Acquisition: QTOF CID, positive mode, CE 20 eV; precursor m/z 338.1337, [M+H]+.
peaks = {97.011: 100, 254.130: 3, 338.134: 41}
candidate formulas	C17H24NO2PS (-0.3 ppm), C16H20FN3O2S (+1.2 ppm), C15H19N3O6 (-2.9 ppm), C10H23Cl2F2N5O (+4.9 ppm), C18H18F3NO2 (-7.5 ppm); 58 CHNOPSFCl formulas within 10 ppm
formula	C16H20FN3O2S
smiles	Cc1noc(C)c1C(=O)NCC1CC(F)CN1Cc1cccs1
